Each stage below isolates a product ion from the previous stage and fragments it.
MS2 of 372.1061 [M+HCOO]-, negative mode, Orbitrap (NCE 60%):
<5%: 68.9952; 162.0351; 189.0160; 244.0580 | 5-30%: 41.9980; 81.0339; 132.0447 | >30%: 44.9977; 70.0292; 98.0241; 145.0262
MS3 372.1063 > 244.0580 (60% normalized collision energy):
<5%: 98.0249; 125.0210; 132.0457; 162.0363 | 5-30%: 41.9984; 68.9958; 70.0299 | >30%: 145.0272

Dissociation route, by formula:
C17H17F3NO5- -(C3H9FO4)-> C14H8F2NO-
formula	C16H16F3NO3
smiles	CC(O)(CNC(=O)c1ccccc1C(F)(F)F)Cc1ccco1
